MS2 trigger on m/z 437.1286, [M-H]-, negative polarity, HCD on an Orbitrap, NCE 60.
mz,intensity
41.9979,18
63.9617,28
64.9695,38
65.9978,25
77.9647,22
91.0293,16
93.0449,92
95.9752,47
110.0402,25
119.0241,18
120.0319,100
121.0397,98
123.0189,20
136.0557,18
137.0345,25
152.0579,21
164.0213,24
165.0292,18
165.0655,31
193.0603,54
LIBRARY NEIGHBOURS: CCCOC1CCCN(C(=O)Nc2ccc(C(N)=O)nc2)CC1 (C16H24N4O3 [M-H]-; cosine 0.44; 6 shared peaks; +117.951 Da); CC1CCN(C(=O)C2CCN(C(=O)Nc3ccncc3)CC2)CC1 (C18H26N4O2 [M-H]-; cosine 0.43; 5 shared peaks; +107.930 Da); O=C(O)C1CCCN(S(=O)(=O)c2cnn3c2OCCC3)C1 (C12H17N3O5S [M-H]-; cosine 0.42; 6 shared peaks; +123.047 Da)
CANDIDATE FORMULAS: C15H24F6N4S2 (+2.8 ppm), C19H23FN4O5S (-3.3 ppm), C23H18N8S (-3.7 ppm), C20H27N2O5PS (-4.5 ppm); 131 CHNOPSFCl formulas within 5 ppm
FORMULA: C19H23FN4O5S
FRAGMENTS: 193.0603 C9H9N2O3-; 165.0655 C8H9N2O2-; 137.0345 C6H5N2O2-; 121.0397 C6H5N2O-; 120.0319 C6H4N2O-; 93.0449 C5H5N2-; 64.9695 HO2S-; 63.9617 O2S-
SMILES: CCOC(=O)C1=CN(CC(=O)N2CCN(c3ccc(F)cc3)CC2)S(=O)(=O)N=C1C
